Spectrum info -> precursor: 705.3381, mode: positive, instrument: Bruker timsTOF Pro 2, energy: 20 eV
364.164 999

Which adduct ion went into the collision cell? [2M+Na]+. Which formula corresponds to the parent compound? C19H23N3O3. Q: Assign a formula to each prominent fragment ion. 364.164 C19H23N3NaO3+.
